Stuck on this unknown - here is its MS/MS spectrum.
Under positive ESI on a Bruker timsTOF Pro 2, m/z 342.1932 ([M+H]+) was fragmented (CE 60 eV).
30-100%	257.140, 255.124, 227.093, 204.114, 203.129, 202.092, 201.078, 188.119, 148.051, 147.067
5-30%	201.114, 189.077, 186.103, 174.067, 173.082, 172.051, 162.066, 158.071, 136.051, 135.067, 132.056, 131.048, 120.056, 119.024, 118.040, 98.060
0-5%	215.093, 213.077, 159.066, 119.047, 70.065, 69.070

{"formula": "C18H23N5O2", "smiles": "O=C1CCCN1CCc1nc(-c2ccc(N3CCCCC3)nc2)no1"}
